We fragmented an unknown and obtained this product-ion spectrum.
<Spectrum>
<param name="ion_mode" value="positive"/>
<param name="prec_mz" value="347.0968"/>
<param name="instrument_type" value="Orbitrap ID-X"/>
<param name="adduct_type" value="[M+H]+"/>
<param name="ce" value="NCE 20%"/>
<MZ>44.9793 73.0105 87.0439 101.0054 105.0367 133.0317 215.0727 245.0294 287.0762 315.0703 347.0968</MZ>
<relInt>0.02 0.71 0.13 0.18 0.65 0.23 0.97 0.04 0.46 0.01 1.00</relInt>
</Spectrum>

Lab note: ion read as [M+H]+, so M = 347.0968 - 1.0073 = 346.0895 Da.
Mass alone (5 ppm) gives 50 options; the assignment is C16H15FN4O2S, error -1.3 ppm, RDBE 11.
Proposed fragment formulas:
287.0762 C14H12FN4S+, loss of C2H4O2
245.0294 C11H6FN4S+, loss of C5H10O2
215.0727 C11H8FN4+, loss of C5H8O2S
133.0317 C5H9O2S+, loss of C11H7FN4
105.0367 C4H9OS+, loss of C12H7FN4O
101.0054 C4H5OS+, loss of C12H11FN4O
87.0439 C4H7O2+, loss of C12H9FN4S
73.0105 C3H5S+, loss of C13H11FN4O2
Which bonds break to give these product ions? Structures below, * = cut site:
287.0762 *C(CC)Sc1ccc2nnc(-c3cccc(F)c3)n2n1
245.0294 *Sc1ccc2nnc(-c3cccc(F)c3)n2n1
215.0727 *c1ccc2nnc(-c3cccc(F)c3)n2n1
133.0317 *SC(CC)C(=O)OC
Spectrum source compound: CCC(Sc1ccc2nnc(-c3cccc(F)c3)n2n1)C(=O)OC, C16H15FN4O2S.
